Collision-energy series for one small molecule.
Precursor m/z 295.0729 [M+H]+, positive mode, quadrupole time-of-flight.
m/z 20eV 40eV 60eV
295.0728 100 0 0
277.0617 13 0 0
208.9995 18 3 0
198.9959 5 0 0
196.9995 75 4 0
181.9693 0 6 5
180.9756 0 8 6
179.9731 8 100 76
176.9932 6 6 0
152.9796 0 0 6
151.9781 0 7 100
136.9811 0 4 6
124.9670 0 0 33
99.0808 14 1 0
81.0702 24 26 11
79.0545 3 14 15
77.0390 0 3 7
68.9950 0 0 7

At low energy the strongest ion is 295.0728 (C11H14F3N2O2S+), but at high energy 151.9781 (C4HF3NS+) outgrows it.
1. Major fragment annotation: 277.0617 C11H12F3N2OS+; 208.9995 C6H4F3N2OS+; 196.9995 C5H4F3N2OS+; 179.9731 C5HF3NOS+; 151.9781 C4HF3NS+; 99.0808 C6H11O+; 81.0702 C6H9+; 79.0545 C6H7+
2. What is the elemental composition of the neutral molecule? C11H13F3N2O2S
3. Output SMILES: C1(CNC(=O)c2ncsc2C(F)(F)F)CCCCO1
4. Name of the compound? N-[(oxan-2-yl)methyl]-5-(trifluoromethyl)-1,3-thiazole-4-carboxamide
